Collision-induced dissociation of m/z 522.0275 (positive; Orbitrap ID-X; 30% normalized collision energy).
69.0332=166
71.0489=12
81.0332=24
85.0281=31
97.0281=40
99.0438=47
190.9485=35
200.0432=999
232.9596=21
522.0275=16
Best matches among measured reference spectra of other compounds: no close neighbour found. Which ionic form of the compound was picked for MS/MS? [M+H]+. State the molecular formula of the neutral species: C20H16Cl2F3N3O4S. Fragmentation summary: 99.0438 C5H7O2+, 97.0281 C5H5O2+, 69.0332 C4H5O+. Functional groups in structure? alcohol, thioether, benzene ring, aryl fluoride, aryl chloride. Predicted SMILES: S(c1ccc(Cl)c(Cl)c1)C1OC(CO)C(O)C(n2cc(-c3cc(F)c(F)c(F)c3)nn2)C1O.
